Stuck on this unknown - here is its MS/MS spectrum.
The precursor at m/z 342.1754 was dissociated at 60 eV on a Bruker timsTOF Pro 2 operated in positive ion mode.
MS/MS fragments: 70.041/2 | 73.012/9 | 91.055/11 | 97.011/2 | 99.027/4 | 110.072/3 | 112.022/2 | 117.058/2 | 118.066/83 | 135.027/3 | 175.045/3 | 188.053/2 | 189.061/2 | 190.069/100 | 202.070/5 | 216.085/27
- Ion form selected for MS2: [M+H]+
- Precursor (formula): C18H24N5S+
- What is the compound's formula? C18H23N5S
- What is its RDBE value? 10
- Which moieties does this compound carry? secondary amine; benzene ring; thiazole
- Structure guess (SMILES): CCn1nncc1CNC(C)c1sc(-c2ccc(C)cc2)nc1C
